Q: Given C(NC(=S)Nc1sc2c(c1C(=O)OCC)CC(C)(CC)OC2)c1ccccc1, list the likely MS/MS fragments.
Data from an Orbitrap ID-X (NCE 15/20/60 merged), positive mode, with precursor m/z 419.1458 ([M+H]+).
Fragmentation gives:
91.0542(29) 124.0216(4) 152.0165(58) 193.9731(2) 198.0581(3) 224.0738(100) 270.1157(17)
